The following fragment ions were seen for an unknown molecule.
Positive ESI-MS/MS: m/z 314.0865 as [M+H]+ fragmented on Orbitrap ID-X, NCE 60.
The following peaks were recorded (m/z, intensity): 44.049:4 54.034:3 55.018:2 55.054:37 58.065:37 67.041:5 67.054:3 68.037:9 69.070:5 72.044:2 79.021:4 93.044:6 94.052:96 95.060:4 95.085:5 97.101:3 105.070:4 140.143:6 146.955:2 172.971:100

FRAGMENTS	172.971 C5H6BrN2+, 140.143 C9H18N+, 95.085 C7H11+, 94.052 C5H6N2+, 93.044 C5H5N2+, 68.037 C3H4N2+, 58.065 C3H8N+, 55.054 C4H7+
FORMULA	C13H20BrN3O
GROUPS	amide, pyrazole, aryl bromide
SMILES	CC(C(=O)NCCC1CCCC1)n1cc(Br)cn1
